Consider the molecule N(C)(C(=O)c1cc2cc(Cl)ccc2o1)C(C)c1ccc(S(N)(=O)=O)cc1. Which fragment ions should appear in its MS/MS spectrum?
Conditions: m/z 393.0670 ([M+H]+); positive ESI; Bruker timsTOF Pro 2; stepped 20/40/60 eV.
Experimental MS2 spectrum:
strong (>30%): 178.9900 [C9H4ClO2+] 184.0434 [C8H10NO2S+] 210.0325 [C10H9ClNO2+]
medium (5-30%): 103.0547 [C8H7+] 120.0813 121.0655 123.0002 [C7H4Cl+] 393.0680 [C18H18ClN2O4S+]
